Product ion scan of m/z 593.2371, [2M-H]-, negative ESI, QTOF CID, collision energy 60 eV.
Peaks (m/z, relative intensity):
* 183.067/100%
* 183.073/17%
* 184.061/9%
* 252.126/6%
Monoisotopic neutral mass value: 297.1226
Fragment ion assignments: 252.126 C14H14N5-, 183.067 C10H7N4-
Fragment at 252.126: C14H14N5-
Give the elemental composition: C15H15N5O2
Unsaturation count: 11
Structural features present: carboxylic acid, benzene ring, pyrrolidine
Identify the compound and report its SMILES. Cc1nnc2c3ccccc3c(N3CCCC3C(=O)O)nn12
